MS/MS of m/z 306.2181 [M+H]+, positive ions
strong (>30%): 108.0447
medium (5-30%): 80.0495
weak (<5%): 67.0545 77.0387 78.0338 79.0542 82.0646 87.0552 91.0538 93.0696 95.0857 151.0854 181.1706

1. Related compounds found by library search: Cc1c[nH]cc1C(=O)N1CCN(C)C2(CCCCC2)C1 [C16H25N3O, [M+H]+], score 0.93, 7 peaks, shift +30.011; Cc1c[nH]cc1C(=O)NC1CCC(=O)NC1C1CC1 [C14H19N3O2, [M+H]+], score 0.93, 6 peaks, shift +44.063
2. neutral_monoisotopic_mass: 305.2103
3. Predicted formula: C17H27N3O2
4. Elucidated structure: O=C(NCCNC(=O)CCC1CCCCC1)c1cccn1C
5. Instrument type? Bruker timsTOF Pro 2
6. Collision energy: 60 eV
7. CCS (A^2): 184.1
